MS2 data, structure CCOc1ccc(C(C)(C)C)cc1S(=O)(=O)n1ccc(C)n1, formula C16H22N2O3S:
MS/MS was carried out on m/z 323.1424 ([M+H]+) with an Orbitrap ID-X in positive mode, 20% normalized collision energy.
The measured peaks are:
Short (<5%): 223.079 [C12H15O2S+]; 241.090 [C12H17O3S+]. Medium (5-30%): 149.096 [C10H13O+]; 259.100; 323.142 [C16H23N2O3S+]. Tall (>30%): 197.063 [C10H13O2S+].
